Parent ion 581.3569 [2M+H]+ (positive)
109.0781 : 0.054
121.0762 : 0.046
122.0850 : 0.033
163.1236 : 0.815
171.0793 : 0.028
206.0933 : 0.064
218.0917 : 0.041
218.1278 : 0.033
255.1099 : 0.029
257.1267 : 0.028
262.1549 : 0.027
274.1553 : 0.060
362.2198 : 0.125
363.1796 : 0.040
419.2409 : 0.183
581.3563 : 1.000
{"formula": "C15H22N4O2", "fragments": "274.1553 C15H20N3O2+, 206.0933 C10H12N3O2+, 163.1236 C10H15N2+, 122.0850 C7H10N2+, 121.0762 C7H9N2+, 109.0781 C6H9N2+", "groups": "amide, alcohol, secondary amine, imidazole", "smiles": "CC1(C)CN(C(=O)C2(O)CNC2)C1c1nccn1C1CC1", "instrument": "Bruker timsTOF Pro 2", "collision_energy": "20/40/60 eV combined", "ccs": "234.3"}
